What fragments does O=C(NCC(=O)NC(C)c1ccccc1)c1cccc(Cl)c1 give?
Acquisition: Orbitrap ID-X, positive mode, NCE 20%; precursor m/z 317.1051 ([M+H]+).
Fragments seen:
**Major** 105.070 [C8H9+] 196.016 [C9H7ClNO2+]
**Moderate** 138.995 [C7H4ClO+] 168.021 [C8H7ClNO+]
**Minor** 122.096 [C8H12N+] 213.042 [C9H10ClN2O2+]
